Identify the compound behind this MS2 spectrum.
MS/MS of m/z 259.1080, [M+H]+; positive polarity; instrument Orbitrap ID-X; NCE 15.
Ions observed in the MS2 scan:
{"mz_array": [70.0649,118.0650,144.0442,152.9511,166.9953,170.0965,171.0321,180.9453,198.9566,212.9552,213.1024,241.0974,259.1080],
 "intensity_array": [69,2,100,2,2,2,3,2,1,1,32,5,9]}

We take [M+H]+, so the intact neutral weighs 259.1080 - 1.0073 = 258.1007 Da.
Entry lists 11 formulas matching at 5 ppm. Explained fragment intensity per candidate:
C6H16ClFN6O2 0.0 ppm, 50%
C14H14N2O3 +1.1 ppm, 95%
C7H14N8OS -1.6 ppm, 33%
C12H16F2N2S +1.9 ppm, 32%
C9H15ClN6O +4.4 ppm, 34%
Going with C14H14N2O3 here - most fragments fit it, +1.1 ppm off, RDBE 9.
Reading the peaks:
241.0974 C14H13N2O2+, loss of water (H2O)
213.1024 C13H13N2O+, loss of formic acid (or H2O + CO) (CH2O2)
144.0442 C9H6NO+, loss of C5H9NO2
70.0649 C4H8N+, loss of C10H7NO3
Everything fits [nH]1c(C(=O)NC2(C(=O)O)CCC2)cc2ccccc12, a C14H14N2O3 molecule.
Isomers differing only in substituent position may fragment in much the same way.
